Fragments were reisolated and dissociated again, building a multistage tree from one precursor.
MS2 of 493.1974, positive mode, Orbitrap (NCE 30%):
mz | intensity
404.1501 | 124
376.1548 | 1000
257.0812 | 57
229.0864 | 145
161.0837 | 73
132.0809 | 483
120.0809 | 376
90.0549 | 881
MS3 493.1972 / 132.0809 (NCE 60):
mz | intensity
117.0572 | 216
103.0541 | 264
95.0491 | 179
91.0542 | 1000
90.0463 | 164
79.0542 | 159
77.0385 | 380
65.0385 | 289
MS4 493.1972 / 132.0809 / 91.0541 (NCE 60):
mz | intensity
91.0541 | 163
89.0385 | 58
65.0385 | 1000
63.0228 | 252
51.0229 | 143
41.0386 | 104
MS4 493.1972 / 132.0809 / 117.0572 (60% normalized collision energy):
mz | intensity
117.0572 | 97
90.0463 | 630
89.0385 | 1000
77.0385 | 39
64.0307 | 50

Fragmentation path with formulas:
C27H29N2O7+, minus C18H19NO7 gives C9H10N+, minus C2H3N gives C7H7+
C27H29N2O7+, minus C18H19NO7 gives C9H10N+, minus CH3 gives C8H7N+
Adduct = [M+H]+
Formula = C27H28N2O7
Smiles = Cc1c(OCC(=O)NC(Cc2ccccc2)C(=O)NCCC(=O)O)ccc2c3c(c(=O)oc12)CCC3
Name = EiM07-17364
